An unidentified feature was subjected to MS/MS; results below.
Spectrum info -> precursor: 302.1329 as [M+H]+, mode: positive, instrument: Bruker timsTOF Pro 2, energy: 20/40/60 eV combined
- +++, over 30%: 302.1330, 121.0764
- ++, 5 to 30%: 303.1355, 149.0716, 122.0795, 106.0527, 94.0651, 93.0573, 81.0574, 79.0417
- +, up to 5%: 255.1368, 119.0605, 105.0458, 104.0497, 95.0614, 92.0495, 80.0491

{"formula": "C16H19N3OS", "smiles": "CSc1cccc(N(C)C(=O)c2cc(N(C)C)ccn2)c1"}
